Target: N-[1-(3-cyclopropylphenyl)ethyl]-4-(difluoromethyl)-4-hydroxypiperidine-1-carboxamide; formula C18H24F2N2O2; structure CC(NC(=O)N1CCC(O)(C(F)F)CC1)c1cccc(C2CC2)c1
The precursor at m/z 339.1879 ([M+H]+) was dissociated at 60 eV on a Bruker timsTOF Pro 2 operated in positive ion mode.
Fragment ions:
#m/z,int,annotation
117.0705,1.000,C6H10FO+
91.0551,0.578,C4H8FO+
115.0558,0.434,C6H8FO+
114.0722,0.248,C6H9FN+
134.0783,0.132,C6H10F2N+
130.0783,0.126,
145.1021,0.123,
105.0707,0.113,C5H10FO+
129.0704,0.082,C10H9+
128.0625,0.065,C10H8+
103.0547,0.042,C8H7+
85.0456,0.031,C5H6F+
Collision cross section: 183.9
